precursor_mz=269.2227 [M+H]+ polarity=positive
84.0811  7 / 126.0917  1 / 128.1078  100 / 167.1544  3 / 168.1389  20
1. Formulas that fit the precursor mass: C15H28N2O2 (+1.3 ppm), C8H25FN8O (+7.0 ppm)
2. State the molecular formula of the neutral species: C15H28N2O2
3. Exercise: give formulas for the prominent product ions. 168.1389 C10H18NO+, 128.1078 C7H14NO+, 84.0811 C5H10N+
4. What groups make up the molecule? amide
5. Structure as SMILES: CCC(C)C(=O)NCCN(C(=O)C(C)CC)C1CC1
6. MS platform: Bruker timsTOF Pro 2
7. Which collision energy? 40 eV
8. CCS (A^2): 168.6
